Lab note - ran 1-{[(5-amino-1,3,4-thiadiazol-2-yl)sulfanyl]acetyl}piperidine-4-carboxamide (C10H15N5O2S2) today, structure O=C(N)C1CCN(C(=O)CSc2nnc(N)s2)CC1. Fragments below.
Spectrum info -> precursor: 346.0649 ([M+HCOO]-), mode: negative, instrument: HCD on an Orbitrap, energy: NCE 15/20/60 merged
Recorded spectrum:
S (over 30%): m/z 57.9751 [CNS-], 300.0596 [C10H14N5O2S2-]
M (5 to 30%): m/z 66.0091
W (up to 5%): m/z 130.9610
